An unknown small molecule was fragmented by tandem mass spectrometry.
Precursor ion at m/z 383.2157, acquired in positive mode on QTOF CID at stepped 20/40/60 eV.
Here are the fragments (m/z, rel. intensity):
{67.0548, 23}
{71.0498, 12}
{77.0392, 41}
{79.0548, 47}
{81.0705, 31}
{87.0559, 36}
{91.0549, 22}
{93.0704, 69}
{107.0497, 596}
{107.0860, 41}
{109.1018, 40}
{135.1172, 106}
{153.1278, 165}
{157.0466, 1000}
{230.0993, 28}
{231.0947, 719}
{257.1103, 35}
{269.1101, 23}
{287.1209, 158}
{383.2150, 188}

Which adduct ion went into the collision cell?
[M+H]+
What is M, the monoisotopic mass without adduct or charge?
382.2068
Precursor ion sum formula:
C20H29F2N2O3+
Label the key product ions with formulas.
287.1209 C13H17F2N2O3+; 231.0947 C10H13F2N2O2+; 157.0466 C8H7F2O+; 153.1278 C10H17O+; 135.1172 C10H15+
Peak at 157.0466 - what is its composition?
C8H7F2O+
Name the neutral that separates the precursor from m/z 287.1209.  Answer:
C7H12
Anyone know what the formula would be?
C20H28F2N2O3
Count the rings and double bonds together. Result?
7
What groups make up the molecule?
urea, benzene ring
Top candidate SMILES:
CN(Cc1ccc(OC(F)F)cc1)C(=O)NC1CCOC2(CCCCC2)C1
